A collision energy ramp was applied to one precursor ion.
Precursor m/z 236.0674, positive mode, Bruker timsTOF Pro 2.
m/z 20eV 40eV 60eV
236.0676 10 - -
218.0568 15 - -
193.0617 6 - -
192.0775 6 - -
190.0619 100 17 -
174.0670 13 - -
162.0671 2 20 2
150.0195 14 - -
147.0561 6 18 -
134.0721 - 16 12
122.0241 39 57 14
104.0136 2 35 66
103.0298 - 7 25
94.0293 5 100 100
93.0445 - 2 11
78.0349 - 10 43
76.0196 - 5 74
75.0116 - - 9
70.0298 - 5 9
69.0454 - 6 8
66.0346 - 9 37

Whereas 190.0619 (C9H8N3O2+) is the most intense fragment under gentle conditions, 94.0293 (C5H4NO+) prevails under harsh ones.
ADDUCT: [M+H-NH3]+
FORMULA: C10H12N4O4
NAME: 6-{[2-(carbamoylamino)ethyl]carbamoyl}pyridine-2-carboxylic acid
SMILES: NC(=O)NCCNC(=O)c1cccc(C(=O)O)n1
